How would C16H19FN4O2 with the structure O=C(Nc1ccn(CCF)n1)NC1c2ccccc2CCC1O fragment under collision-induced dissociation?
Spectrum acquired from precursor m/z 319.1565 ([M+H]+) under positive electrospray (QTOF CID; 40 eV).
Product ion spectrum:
{156.0575, 1.000}
{129.0705, 0.431}
{136.0510, 0.156}
{117.0704, 0.112}
{128.0623, 0.080}
{173.0841, 0.072}
{119.0859, 0.063}
{110.0355, 0.061}
{147.0813, 0.048}
{127.0548, 0.030}
{91.0545, 0.027}
